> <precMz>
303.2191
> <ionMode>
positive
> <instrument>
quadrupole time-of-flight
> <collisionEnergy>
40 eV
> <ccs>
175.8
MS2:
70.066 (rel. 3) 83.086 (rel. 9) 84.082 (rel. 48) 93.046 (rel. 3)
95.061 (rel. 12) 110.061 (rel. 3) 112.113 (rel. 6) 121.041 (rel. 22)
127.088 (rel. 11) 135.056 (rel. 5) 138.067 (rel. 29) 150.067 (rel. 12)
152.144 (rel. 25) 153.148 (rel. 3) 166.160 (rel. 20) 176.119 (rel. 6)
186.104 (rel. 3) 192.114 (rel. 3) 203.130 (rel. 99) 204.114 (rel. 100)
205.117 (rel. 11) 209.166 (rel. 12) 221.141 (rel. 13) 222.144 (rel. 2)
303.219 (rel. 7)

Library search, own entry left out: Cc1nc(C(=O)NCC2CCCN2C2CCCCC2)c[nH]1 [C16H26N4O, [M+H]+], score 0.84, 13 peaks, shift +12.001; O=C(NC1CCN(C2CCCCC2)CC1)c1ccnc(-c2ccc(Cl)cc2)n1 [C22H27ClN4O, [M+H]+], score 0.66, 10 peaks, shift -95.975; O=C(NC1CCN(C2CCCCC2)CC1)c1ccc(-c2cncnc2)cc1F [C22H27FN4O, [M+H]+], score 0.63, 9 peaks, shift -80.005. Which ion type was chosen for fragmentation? [M+H]+. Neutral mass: 302.2107. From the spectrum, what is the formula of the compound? C17H26N4O. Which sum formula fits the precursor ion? C17H27N4O+. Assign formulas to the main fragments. 204.114 C11H14N3O+; 203.130 C11H15N4+; 84.082 C5H10N+. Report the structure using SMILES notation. Cc1ccc(C(=O)NCC2CCCN2C2CCCCC2)nn1.
